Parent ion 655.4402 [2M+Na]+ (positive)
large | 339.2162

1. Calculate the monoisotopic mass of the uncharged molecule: 316.2263
2. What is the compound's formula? C18H28N4O
3. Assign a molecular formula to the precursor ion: C36H56N8NaO2+
4. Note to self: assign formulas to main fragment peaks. 339.2162 C18H28N4NaO+
5. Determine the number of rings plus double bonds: 7
6. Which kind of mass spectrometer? Bruker timsTOF Pro 2
7. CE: 40 eV
8. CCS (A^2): 259.9
